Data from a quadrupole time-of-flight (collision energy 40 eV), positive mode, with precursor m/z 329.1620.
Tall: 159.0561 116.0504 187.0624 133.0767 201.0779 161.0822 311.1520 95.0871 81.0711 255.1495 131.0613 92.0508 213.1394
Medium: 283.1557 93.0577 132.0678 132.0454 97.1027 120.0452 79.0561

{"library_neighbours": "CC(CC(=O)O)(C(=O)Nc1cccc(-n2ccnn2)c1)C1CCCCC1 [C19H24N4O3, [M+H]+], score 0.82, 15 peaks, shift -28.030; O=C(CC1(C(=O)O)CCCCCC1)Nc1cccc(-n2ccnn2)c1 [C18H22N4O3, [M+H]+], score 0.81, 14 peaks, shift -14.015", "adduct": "[M+H]+", "formula": "C17H20N4O3", "smiles": "n1(-c2cccc(NC(=O)CC3(C(=O)O)CCCCC3)c2)ccnn1"}
